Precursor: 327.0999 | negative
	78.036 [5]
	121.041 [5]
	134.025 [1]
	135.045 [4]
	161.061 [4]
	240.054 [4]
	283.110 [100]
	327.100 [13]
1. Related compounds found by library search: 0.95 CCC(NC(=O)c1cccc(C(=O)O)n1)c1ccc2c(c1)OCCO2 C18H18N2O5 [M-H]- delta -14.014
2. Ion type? [M-H]-
3. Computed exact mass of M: 328.1059
4. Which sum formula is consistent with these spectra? C17H16N2O5
5. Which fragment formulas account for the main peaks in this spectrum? 283.110 C16H15N2O3-, 240.054 C13H8N2O3-, 161.061 C10H9O2-, 135.045 C8H7O2-, 121.041 C6H5N2O-, 78.036 C5H4N-
6. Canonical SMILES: CC(NC(=O)c1ccc(C(=O)O)nc1)c1ccc2c(c1)OCCO2
7. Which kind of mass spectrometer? Bruker timsTOF Pro 2
8. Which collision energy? 20/40/60 eV combined
9. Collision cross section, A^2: 182.5
